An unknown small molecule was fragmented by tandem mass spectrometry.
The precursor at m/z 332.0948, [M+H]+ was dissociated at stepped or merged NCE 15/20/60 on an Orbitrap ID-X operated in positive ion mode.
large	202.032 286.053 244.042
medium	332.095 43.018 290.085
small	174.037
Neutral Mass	331.0878
Precursor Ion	C17H18NO4S+
Fragments	286.053 C15H12NO3S+, 244.042 C13H10NO2S+, 43.018 C2H3O+
Neutral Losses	C2H6O (ethanol) to 286.053; C4H8O2 (C4H8O2) to 244.042
Formula	C17H17NO4S
Rdbe	10
Groups	ester; amide; ketone; benzene ring; thiophene
Smiles	CCOC(=O)c1c(NC(C)=O)sc(C(C)=O)c1-c1ccccc1
